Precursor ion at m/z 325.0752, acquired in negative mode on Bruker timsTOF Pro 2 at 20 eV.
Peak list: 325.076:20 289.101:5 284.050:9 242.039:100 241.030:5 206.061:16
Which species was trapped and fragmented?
[M-H]-
Neutral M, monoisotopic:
326.0822
Which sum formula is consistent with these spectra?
C18H15ClN2O2
SMILES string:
Cc1noc(C)c1NC(=O)c1cc(-c2ccccc2)ccc1Cl
